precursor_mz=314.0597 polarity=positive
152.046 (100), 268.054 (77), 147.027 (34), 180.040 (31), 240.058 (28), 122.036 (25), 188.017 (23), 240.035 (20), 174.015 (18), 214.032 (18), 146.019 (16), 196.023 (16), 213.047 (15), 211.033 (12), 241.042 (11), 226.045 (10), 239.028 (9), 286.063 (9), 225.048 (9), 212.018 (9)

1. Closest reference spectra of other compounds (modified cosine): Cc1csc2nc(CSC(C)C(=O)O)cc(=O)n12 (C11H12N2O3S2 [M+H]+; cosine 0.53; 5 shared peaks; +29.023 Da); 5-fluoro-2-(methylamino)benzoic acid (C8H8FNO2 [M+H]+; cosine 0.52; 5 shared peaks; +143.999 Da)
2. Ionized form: [M+H-CH3OH]+
3. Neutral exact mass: 345.0783
4. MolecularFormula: C16H15N3O4S
5. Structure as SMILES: c12ccccc1c(COC)c(C(=O)Nc1ccn(CC(=O)O)n1)s2
6. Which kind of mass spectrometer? Bruker timsTOF Pro 2
7. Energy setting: 40 eV
8. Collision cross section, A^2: 166.3
